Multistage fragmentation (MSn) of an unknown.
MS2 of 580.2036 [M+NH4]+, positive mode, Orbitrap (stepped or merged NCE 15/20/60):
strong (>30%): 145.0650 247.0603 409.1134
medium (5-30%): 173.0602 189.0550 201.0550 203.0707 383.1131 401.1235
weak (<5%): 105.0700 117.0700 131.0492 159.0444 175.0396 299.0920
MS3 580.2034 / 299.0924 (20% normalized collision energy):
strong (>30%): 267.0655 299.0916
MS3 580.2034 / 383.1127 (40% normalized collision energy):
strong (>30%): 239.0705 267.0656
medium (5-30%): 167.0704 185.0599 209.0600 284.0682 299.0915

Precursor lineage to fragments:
C27H34NO13+, minus C10H19NO8 gives C17H15O5+
C27H34NO13+, minus C6H15NO6 gives C21H19O7+
Formula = C27H30O13
Np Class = Shikimates and Phenylpropanoids / Lignans
Smiles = COc1cc(C2c3cc4c(c(OC5OC(CO)C(O)C(O)C5O)c3CC3COC(=O)C32)OCO4)cc(OC)c1O
Name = alpha-peltatin-beta-D-glucoside
